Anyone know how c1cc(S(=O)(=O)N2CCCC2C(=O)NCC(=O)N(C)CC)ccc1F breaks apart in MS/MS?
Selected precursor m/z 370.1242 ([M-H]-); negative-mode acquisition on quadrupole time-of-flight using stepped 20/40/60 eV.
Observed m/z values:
#MZ,Relative,label
95.0306,414,C6H4F-
158.9925,1000,C6H4FO2S-
200.0190,367,C8H7FNO2S-
256.0434,39,
324.0969,50,
370.1248,630,C16H21FN3O4S-
